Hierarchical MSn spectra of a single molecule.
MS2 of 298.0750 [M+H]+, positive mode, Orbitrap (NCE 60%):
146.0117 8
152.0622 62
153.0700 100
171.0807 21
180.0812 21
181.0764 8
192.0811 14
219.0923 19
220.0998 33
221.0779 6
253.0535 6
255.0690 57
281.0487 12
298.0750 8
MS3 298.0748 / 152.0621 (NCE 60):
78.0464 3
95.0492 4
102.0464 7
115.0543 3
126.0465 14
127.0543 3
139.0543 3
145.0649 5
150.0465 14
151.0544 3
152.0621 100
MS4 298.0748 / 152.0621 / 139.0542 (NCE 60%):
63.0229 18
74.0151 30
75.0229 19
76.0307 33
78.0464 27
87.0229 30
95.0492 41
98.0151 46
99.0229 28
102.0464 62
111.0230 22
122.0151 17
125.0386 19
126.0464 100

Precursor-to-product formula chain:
C16H13ClN3O+, minus C4H5ClN3O gives C12H8+, minus CH gives C11H7+
1. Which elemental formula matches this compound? C16H12ClN3O
2. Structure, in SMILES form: Nc1nc(=O)n(-c2cccc(-c3ccccc3)c2)cc1Cl
